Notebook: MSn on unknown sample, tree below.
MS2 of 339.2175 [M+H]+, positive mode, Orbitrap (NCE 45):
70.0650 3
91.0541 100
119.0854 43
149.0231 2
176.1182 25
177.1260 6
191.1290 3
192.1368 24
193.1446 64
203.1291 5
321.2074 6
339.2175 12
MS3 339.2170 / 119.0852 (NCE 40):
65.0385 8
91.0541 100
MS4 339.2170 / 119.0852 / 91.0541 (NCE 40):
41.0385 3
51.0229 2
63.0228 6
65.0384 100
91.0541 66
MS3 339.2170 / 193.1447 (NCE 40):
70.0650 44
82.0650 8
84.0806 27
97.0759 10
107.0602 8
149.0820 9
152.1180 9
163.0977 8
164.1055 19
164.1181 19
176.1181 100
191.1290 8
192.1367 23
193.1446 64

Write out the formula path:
C20H27N4O+, minus C11H16N4O gives C9H11+, minus C2H4 gives C7H7+
C20H27N4O+, minus C10H10O gives C10H17N4+
Formula	C20H26N4O
Smiles	CCC(C(=O)NCc1cc(C)nc(N2CCCC2)n1)c1ccccc1
